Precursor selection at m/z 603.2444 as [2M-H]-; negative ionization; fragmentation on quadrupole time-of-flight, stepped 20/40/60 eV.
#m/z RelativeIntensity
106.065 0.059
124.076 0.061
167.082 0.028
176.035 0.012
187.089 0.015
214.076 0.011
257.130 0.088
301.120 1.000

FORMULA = C16H18N2O4
FRAGMENTS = 301.120 C16H17N2O4-; 257.130 C15H17N2O2-; 124.076 C7H10NO-
SMILES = Cc1ccc(C(=O)O)cc1NC(=O)c1nc(C(C)C)oc1C
